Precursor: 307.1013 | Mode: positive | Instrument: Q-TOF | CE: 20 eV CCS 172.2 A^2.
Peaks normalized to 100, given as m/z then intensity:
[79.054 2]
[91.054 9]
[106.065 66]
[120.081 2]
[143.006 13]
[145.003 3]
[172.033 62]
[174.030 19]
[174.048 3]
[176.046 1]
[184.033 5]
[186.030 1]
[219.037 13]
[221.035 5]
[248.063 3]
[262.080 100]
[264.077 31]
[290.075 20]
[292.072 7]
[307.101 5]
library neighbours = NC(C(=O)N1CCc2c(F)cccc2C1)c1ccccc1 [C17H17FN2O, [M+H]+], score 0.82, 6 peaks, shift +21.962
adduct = [M+H]+
neutral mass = 306.0935
candidate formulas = C16H16ClFN2O (+1.6 ppm), C14H21ClFO2P (-3.8 ppm), C9H21ClFN2O4P (+9.4 ppm), C9H15FN6O3S (+9.8 ppm); 53 CHNOPSFCl formulas within 10 ppm
formula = C16H16ClFN2O
smiles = CN(Cc1ccc(Cl)c(F)c1)C(=O)C(N)c1ccccc1
